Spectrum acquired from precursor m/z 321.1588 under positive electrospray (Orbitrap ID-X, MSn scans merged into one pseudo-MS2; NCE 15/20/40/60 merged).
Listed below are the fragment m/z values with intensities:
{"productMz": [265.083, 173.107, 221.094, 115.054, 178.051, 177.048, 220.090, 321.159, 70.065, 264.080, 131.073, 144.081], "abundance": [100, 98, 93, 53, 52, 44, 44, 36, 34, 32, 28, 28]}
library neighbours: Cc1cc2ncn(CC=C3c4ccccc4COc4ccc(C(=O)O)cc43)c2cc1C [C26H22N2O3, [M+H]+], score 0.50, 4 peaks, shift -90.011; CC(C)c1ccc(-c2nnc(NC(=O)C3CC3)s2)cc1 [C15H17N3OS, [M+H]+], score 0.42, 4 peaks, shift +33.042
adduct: [M+H-H2O]+
candidate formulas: C12H26N4O5S (-0.9 ppm), C15H22F4N2O2 (+1.0 ppm), C20H22N2O3 (-2.8 ppm), C14H27ClN2O5 (+3.7 ppm); 22 CHNOPSFCl formulas within 5 ppm
formula: C20H22N2O3
smiles: CC(Oc1ccccc1)C(=O)NCC(O)c1ccc2c(ccn2C)c1
